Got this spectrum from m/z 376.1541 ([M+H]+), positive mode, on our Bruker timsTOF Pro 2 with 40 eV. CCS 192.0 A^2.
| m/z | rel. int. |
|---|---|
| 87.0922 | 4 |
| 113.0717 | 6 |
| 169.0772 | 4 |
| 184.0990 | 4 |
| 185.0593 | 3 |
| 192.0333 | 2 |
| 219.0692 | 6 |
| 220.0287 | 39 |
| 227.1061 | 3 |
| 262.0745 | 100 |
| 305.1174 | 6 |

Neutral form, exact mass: 375.1462. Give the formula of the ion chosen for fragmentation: C18H23ClN5O2+. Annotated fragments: 305.1174 C15H18ClN4O+, 262.0745 C13H13ClN3O+, 220.0287 C10H7ClN3O+. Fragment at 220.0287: C10H7ClN3O+. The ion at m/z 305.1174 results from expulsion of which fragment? C3H5NO. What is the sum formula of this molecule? C18H22ClN5O2. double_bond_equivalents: 10. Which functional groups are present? lactam; urea; benzene ring; piperazine; pyrazole; aryl chloride. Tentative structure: CC(C)c1c(NC(=O)N2CCNC(=O)C2C)cnn1-c1ccccc1Cl. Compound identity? N-[1-(2-chlorophenyl)-5-(propan-2-yl)-1H-pyrazol-4-yl]-2-methyl-3-oxopiperazine-1-carboxamide.
